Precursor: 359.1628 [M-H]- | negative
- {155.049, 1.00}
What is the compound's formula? C20H20N6O. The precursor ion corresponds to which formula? C20H19N6O-. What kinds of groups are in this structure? benzene ring, indole. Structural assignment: c1cc(-c2noc(C3CCc4nnn(C5CCC5)c4C3)n2)c2cc[nH]c2c1. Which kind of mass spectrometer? Bruker timsTOF Pro 2. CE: 60 eV. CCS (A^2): 179.7.
